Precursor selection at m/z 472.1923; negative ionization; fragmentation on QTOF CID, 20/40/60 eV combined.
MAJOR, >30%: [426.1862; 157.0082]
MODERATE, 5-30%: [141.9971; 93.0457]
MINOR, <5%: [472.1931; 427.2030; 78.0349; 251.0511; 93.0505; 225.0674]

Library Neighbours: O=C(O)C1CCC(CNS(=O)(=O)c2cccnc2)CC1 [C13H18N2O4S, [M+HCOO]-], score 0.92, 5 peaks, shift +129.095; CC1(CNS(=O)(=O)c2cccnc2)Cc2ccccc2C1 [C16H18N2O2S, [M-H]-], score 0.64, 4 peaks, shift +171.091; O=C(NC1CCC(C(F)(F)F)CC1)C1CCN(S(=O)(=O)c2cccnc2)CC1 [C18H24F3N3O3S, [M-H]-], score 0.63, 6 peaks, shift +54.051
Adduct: [M+HCOO]-
Neutral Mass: 427.1930
Formula: C23H29N3O3S
Groups: amide, sulfonamide, benzene ring, pyridine, piperidine
Smiles: CC(NC(=O)C1CCN(S(=O)(=O)c2cccnc2)CC1)c1ccc2c(c1)CCCC2
Name: 1-(pyridine-3-sulfonyl)-N-[1-(5,6,7,8-tetrahydronaphthalen-2-yl)ethyl]piperidine-4-carboxamide
